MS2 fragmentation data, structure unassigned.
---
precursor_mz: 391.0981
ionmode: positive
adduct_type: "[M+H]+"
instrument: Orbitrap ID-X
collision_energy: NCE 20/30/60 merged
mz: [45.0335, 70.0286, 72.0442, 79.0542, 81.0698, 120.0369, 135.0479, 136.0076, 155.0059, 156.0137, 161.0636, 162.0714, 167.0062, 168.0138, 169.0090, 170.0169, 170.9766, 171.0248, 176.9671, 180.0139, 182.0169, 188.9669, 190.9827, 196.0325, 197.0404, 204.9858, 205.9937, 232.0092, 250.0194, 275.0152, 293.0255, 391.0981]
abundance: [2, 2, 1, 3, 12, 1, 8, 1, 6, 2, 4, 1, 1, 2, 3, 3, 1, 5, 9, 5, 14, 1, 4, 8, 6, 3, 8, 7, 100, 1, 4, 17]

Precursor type [M+H]+; M(neutral) = 391.0981 - 1.0073 = 390.0908 Da.
Considering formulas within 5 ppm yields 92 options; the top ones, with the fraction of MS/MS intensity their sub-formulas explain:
C14H18N2O11 -0.6 ppm, 93%
C10H23ClN6O4S2 -0.6 ppm, 97%
C16H21ClFN2O4P -0.8 ppm, 100%
C14H17F2N4O5P +0.9 ppm, 91%
C17H21Cl2FN2O3 -1.3 ppm, 100%
Candidate C17H21Cl2FN2O3 preferred (-1.3 ppm, RDBE 7); candidates such as C16H21ClFN2O4P achieve the same coverage only with more heteroatom kinds.
My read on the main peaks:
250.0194 C10H11Cl2FNO+, loss of C7H11NO2
232.0092 C10H9Cl2FN+, loss of C7H13NO3
205.9937 C8H7Cl2FN+, loss of C9H15NO3
196.0325 C10H8ClFN+, loss of C7H14ClNO3
182.0169 C9H6ClFN+, loss of C8H16ClNO3
180.0139 C10H6ClF+, loss of C7H16ClN2O3
176.9671 C7H4Cl2F+, loss of C10H18N2O3
155.0059 C8H5ClF+, loss of C9H17ClN2O3
81.0698 C6H9+, loss of C11H13Cl2FN2O3
Possible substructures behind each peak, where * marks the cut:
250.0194 *N1CCOC(c2cc(F)c(Cl)cc2Cl)C1
176.9671 *C(*)c1cc(F)c(Cl)cc1Cl
81.0698 *C1CCC(*)CC1
All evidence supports C17H21Cl2FN2O3 with the connectivity O=C(NC1CCC(O)CC1)N1CCOC(c2cc(F)c(Cl)cc2Cl)C1.
